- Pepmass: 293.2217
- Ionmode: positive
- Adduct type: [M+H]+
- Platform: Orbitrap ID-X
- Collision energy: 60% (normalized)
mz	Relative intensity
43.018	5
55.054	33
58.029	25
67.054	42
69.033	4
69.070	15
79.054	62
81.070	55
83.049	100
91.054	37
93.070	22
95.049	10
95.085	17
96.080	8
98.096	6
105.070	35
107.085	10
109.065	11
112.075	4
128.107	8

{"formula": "C17H28N2O2", "smiles": "CNC(=O)C1CCCC1NC1C2CCOC2C12CCCC2"}
